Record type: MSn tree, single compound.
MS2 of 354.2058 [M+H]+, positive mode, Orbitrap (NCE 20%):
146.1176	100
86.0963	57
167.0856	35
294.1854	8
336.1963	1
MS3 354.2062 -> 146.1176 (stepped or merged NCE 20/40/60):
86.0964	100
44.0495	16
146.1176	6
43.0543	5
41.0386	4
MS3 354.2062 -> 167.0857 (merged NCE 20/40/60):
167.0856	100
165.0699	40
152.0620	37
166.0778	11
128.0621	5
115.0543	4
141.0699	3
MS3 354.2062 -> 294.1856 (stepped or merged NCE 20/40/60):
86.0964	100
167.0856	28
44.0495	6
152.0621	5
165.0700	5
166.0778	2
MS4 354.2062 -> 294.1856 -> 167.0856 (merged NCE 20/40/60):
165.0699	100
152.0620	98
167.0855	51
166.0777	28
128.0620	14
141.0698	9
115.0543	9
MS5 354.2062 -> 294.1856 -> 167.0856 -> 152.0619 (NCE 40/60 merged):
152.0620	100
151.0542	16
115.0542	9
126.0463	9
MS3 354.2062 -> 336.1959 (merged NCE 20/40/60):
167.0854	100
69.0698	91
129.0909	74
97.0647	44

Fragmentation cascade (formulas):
C22H28NO3+ -(C15H12O)-> C7H16NO2+
C22H28NO3+ -(C9H17NO3)-> C13H11+
C22H28NO3+ -(C2H4O2)-> C20H24NO+ -(C7H13NO)-> C13H11+ -(CH3)-> C12H8+
C22H28NO3+ -(H2O)-> C22H26NO2+
FORMULA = C22H27NO3
CLASS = Carboxylic acids and derivatives / Amino acids, peptides, and analogues
SMILES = COC(=O)C(CC(C)C)NC(=O)CC(c1ccccc1)c1ccccc1
